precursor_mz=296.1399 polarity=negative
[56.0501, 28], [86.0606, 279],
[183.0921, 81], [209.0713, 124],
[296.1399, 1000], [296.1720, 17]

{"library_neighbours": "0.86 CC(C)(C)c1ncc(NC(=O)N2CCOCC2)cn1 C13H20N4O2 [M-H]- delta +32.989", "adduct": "[M-H]-", "formula": "C17H19N3O2", "smiles": "Cc1ccc(-c2cccnc2)cc1NC(=O)N1CCOCC1", "instrument": "Orbitrap ID-X", "collision_energy": "NCE 20"}
